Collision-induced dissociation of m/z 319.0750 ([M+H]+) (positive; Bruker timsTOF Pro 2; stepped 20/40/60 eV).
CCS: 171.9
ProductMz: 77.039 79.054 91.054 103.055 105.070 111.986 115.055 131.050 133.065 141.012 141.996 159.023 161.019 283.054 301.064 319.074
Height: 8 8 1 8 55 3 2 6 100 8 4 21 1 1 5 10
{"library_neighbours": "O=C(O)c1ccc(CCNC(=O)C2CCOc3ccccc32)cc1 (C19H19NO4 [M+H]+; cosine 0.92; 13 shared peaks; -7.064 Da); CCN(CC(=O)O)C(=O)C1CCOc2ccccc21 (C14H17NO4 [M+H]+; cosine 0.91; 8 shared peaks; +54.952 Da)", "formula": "C15H14N2O4S", "fragments": "159.023 C5H7N2O2S+, 133.065 C9H9O+, 105.070 C8H9+, 79.054 C6H7+, 77.039 C6H5+", "smiles": "O=C(O)c1csc(CNC(=O)C2CCOc3ccccc32)n1"}
